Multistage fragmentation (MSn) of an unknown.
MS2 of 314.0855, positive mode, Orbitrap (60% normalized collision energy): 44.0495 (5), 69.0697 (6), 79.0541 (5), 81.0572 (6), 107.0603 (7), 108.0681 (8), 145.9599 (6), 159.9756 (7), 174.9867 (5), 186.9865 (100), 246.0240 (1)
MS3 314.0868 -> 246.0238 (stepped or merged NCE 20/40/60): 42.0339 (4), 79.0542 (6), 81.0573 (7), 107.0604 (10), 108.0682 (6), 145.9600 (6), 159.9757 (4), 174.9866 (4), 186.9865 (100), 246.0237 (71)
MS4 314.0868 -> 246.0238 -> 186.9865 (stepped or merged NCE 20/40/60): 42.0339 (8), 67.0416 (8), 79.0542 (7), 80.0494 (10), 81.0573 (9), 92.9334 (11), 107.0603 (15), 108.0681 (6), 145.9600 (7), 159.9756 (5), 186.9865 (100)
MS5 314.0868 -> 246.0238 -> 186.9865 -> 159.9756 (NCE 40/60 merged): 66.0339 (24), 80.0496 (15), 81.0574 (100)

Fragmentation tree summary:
C13H21BrN3O+ -(C5H8)-> C8H13BrN3O+ -(C2H5NO)-> C6H8BrN2+ -(CHN)-> C5H7BrN+
{"adduct": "[M+H]+", "formula": "C13H20BrN3O", "smiles": "Cc1nn(CC(=O)N(C)C2CCCC2)c(C)c1Br"}
